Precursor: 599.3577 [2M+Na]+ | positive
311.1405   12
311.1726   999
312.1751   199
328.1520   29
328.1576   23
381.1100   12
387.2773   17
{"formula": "C17H24N2O2", "instrument": "Bruker timsTOF Pro 2", "collision_energy": "20/40/60 eV combined", "ccs": "247.3"}
